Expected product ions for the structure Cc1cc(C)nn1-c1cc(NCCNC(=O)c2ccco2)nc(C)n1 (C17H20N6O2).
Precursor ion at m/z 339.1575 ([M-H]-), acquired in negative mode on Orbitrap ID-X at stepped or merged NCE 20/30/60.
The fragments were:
Tall (30-100%): [339.156 [C17H19N6O2-],202.109,41.998 [CNO-]]
Medium (5-30%): [271.130 [C13H15N6O-],65.014 [C3HN2-]]
